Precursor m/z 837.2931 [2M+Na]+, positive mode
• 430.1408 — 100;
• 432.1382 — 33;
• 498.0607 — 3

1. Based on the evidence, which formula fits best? C22H22ClN5O
2. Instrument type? Bruker timsTOF Pro 2
3. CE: 20 eV
4. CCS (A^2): 273.7
